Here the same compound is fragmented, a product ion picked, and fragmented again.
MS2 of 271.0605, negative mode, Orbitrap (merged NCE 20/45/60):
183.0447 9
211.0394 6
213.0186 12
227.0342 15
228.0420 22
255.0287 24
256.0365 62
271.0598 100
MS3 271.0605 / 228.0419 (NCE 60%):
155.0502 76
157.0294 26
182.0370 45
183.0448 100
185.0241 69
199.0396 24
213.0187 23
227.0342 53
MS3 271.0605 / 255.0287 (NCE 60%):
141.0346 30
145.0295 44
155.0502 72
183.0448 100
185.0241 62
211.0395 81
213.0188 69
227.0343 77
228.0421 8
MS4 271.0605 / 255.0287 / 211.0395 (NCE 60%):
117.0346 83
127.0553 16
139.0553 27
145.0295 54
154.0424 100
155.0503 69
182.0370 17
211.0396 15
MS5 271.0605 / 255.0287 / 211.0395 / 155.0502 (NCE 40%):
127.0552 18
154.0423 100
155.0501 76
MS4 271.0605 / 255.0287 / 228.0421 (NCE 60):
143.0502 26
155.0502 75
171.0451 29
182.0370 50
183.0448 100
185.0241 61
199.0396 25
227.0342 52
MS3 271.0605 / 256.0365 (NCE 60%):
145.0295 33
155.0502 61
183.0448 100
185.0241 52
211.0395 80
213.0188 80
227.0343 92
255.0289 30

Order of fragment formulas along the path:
C15H11O5-, minus C2H3O gives C13H8O4-
C15H11O5-, minus CH4 gives C14H7O5-, minus CO2 gives C13H7O3-, minus C2O2 gives C11H7O-
C15H11O5-, minus CH3 gives C14H8O5-
- What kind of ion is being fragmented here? [M-H]-
- Anyone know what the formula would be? C15H12O5
- Chemical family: Phenylpropanoids and polyketides / Coumarins and derivatives
- Elucidated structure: COc1cc(O)c2c(=O)oc3cc(O)cc(C)c3c2c1
- Structure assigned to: Alternariol monomethyl ether
- Most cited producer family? Pleosporaceae
